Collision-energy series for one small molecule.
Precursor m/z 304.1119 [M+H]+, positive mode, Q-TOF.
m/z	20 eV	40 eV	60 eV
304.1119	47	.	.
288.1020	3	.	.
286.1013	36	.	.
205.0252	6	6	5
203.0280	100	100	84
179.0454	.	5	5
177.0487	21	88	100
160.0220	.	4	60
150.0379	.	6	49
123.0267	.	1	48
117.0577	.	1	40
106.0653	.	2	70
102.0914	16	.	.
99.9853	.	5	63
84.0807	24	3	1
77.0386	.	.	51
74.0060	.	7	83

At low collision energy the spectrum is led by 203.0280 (C10H7N2OS+); at high energy, 177.0487 (C9H9N2S+) takes over.
1. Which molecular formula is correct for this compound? C15H17N3O2S
2. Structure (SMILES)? O=C(NCC(O)C1CC1)Nc1cc(-c2ccccc2)ns1
